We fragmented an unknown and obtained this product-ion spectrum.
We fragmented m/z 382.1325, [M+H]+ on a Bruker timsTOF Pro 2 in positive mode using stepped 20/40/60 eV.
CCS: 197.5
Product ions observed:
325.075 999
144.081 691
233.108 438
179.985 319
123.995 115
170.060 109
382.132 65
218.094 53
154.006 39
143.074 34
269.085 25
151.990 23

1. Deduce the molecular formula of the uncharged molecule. C21H20ClN3O2
2. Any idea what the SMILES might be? c1(C(=O)NC2CC2)cc(NC(=O)Cc2cn(C)c3ccccc23)ccc1Cl
